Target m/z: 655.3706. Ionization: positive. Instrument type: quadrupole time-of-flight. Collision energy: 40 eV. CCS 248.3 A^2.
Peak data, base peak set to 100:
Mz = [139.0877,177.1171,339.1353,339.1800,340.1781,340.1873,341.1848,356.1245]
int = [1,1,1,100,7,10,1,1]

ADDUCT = [2M+Na]+
FORMULA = C17H24N4O2
GROUPS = amide; morpholine; pyrimidine
SMILES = CN(C)c1nccc(C2CN(C(=O)C3CC3C3CC3)CCO2)n1
